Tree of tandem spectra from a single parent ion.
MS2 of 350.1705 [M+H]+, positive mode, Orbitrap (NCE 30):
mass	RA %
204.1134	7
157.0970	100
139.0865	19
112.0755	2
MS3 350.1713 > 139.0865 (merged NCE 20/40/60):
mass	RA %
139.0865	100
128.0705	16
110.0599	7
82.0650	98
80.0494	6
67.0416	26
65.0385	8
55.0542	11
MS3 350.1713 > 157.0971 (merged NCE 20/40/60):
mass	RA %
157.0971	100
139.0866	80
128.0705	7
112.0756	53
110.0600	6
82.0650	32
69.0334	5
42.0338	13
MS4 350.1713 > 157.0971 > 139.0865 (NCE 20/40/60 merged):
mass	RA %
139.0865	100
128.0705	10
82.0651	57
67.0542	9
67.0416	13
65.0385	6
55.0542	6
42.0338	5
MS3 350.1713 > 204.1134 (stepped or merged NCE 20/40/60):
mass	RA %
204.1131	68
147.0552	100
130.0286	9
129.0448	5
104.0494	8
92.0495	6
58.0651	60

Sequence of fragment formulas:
C17H24N3O5+ -(C10H13NO4)-> C7H11N2O+
C17H24N3O5+ -(C10H11NO3)-> C7H13N2O2+ -(H2O)-> C7H11N2O+
C17H24N3O5+ -(C6H10O4)-> C11H14N3O+
What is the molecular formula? C17H23N3O5
Give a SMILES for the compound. COC(=O)c1ccccc1N(C)C(=O)CN1CCCC(O)(C(N)=O)C1
